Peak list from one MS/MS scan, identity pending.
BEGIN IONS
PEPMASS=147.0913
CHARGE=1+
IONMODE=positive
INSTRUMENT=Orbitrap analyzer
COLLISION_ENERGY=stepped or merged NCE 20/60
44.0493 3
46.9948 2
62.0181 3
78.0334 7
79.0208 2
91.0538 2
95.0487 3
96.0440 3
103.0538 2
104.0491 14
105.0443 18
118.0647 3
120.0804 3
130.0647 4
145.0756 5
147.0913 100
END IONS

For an [M+H]+ ion, the uncharged species has mass 147.0913 - 1.0073 = 146.0840 Da.
Searching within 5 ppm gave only C9H10N2 (-2.6 ppm, RDBE 6), so the assignment is unambiguous.
Main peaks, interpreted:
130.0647 C9H8N+, loss of ammonia (H3N)
118.0647 C8H8N+, loss of CH3N
105.0443 C6H5N2+, loss of C3H6
104.0491 C7H6N+, loss of C2H5N
78.0334 C5H4N+, loss of C4H7N
Which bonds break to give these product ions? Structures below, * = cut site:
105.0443 *N=C(*)c1cccnc1
78.0334 *c1cccnc1
Identity: Myosmine, C9H10N2, structure c1cncc(C2=NCCC2)c1.
Structural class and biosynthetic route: Alkaloids > Nicotinic acid alkaloids
Natural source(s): Nicotiana tabacum
